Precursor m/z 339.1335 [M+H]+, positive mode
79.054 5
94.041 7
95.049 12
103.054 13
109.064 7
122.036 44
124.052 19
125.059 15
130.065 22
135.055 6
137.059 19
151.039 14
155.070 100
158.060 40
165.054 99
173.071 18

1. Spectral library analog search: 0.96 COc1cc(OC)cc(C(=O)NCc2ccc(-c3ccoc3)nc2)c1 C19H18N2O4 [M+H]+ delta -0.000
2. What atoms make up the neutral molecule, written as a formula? C19H18N2O4
3. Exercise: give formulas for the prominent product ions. 165.054 C9H9O3+; 158.060 C10H8NO+; 122.036 C7H6O2+
4. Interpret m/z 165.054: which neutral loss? C10H10N2O
5. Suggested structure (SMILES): COc1cc(OC)cc(C(=O)NCc2cncc(-c3ccco3)c2)c1
6. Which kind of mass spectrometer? Orbitrap ID-X
7. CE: NCE 60
